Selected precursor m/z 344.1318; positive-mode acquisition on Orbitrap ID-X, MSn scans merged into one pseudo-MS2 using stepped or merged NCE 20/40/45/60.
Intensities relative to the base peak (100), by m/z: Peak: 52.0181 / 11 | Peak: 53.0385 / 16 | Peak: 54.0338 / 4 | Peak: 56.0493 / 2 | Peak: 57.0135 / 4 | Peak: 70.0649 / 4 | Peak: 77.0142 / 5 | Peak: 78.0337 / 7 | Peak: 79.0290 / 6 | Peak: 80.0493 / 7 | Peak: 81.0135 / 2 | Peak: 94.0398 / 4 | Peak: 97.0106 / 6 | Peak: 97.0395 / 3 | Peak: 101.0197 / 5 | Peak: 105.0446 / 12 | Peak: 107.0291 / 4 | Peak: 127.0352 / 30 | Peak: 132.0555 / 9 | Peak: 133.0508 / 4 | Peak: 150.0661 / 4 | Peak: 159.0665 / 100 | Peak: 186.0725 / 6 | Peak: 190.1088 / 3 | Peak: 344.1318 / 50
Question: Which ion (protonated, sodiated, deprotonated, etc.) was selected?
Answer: [M+H]+
Question: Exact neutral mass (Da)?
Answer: 343.1245
Question: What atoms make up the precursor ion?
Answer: C17H16F2N5O+
Question: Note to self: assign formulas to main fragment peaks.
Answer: 159.0665 C8H7N4+; 127.0352 C7H5F2+; 53.0385 C4H5+
Question: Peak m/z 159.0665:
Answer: C8H7N4+
Question: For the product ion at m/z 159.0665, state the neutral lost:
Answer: C9H9F2NO
Question: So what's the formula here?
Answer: C17H15F2N5O
Question: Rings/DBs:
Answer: 12
Question: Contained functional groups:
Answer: amide; nitrile; benzene ring; aryl fluoride
Question: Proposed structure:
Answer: CN(C(=O)Cc1ccc(F)cc1F)C1CN(c2nccnc2C#N)C1
